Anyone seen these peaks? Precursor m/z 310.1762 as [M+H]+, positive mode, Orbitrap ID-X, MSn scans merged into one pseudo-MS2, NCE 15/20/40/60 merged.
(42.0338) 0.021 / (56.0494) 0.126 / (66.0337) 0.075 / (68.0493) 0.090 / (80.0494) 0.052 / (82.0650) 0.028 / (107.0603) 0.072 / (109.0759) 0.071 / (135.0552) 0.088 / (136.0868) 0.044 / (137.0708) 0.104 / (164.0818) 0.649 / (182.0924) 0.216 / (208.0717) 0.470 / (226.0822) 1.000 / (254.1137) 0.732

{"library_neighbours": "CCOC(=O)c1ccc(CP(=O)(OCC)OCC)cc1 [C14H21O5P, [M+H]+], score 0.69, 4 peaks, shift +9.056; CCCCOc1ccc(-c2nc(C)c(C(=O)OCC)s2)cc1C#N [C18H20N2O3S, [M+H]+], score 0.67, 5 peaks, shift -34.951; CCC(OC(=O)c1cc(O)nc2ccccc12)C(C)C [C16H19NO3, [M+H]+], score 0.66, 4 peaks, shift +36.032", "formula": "C15H23N3O4", "fragments": "254.1137 C11H16N3O4+, 226.0822 C9H12N3O4+, 208.0717 C9H10N3O3+, 182.0924 C8H12N3O2+, 164.0818 C8H10N3O+", "smiles": "CCOC(=O)c1nn(C)c2c1CN(C(=O)OC(C)(C)C)CC2"}
